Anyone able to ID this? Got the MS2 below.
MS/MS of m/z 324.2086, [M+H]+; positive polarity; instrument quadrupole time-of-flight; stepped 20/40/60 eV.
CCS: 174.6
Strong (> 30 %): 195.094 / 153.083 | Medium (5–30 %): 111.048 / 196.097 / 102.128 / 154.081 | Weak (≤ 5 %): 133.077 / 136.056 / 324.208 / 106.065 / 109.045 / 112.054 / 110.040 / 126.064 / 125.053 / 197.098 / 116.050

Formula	C17H26FN3O2
Smiles	CC(=O)Nc1cc(NC(C)C(=O)N(C(C)C)C(C)C)ccc1F
